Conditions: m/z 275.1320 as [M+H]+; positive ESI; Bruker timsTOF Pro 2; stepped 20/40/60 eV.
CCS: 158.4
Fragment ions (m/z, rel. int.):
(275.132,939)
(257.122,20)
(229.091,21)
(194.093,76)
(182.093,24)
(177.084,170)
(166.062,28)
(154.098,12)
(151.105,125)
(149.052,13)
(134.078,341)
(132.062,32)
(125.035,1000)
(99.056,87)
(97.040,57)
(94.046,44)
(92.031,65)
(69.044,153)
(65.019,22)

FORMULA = C11H16F2N4O2
SMILES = C1C(NC(=O)c2cn(C)c(=O)[nH]2)CCN1CC(F)F
